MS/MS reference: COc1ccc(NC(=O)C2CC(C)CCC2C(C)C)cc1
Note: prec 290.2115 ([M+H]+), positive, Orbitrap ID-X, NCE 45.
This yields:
55.0541 -- 29 / 57.0697 -- 25 / 69.0697 -- 19 / 71.0854 -- 2 / 81.0696 -- 5 / 83.0853 -- 100 / 97.1010 -- 14 / 124.0756 -- 36 / 290.2124 -- 8
